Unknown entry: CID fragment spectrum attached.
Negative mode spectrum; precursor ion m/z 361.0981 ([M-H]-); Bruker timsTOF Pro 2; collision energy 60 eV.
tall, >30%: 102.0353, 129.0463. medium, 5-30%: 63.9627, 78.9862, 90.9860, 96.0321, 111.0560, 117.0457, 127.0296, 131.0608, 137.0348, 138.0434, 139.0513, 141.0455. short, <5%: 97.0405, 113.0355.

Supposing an [M-H]- ion, M works out to 361.0981 + 1.0073 = 362.1054 Da.
At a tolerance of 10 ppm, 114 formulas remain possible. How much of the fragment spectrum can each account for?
C15H16FN6O2P -0.7 ppm, 98%
C16H18N4O4S +1.4 ppm, 100%
C13H19FN4O5S -1.8 ppm, 100%
C14H20FN2O6P +3.0 ppm, 98%
Rather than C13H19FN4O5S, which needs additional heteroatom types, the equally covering C16H18N4O4S is selected (+1.4 ppm, RDBE 10).
Main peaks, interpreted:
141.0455 C9H5N2-, loss of C7H12N2O4S
139.0513 C6H7N2O2-, loss of C10H10N2O2S
129.0463 C8H5N2-, loss of C8H12N2O4S
117.0457 C7H5N2-, loss of C9H12N2O4S
111.0560 C5H7N2O-, loss of C11H10N2O3S
90.9860 C2H3O2S-, loss of C14H14N4O2
78.9862 CH3O2S-, loss of C15H14N4O2
Candidate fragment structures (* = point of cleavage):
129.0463 *c1cnc2ccccc2n1
Formula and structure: C16H18N4O4S; CC(NC(=O)c1cnc2ccccc2n1)C(=O)N1CCS(=O)(=O)CC1
